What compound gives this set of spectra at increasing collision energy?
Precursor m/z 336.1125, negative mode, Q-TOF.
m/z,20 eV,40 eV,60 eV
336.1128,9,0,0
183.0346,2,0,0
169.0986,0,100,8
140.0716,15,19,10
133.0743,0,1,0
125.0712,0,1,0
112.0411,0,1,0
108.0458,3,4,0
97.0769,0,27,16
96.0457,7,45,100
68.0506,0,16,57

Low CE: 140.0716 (C7H10NO2-) most intense. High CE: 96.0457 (C5H6NO-) most intense.
{"adduct": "[M-H]-", "fragments": "169.0986 C8H13N2O2-; 140.0716 C7H10NO2-; 97.0769 C5H9N2-; 96.0457 C5H6NO-; 68.0506 C4H6N-", "formula": "C16H20ClN3O3", "smiles": "CC1OC2(CCN(C(=O)NCc3ccccc3Cl)CC2)NC1=O"}
